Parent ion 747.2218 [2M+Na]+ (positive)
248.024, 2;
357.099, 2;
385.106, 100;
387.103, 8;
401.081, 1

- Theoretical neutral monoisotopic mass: 362.1161
- Which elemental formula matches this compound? C15H18N6O3S
- RDBE: 10
- Instrument: Bruker timsTOF Pro 2
- CE: 20/40/60 eV combined
- CCS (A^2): 256.6
